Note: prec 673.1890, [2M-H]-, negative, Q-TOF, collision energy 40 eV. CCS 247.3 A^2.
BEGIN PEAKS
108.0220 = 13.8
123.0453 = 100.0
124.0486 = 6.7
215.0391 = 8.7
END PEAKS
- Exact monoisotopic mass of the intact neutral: 337.0984
- Give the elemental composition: C16H19NO5S
- Which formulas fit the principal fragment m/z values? 215.0391 C9H11O4S-, 123.0453 C7H7O2-, 108.0220 C6H4O2-
- Structure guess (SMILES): C(CS(=O)(=O)N(C)c1ccc(O)cc1)Oc1ccc(OC)cc1
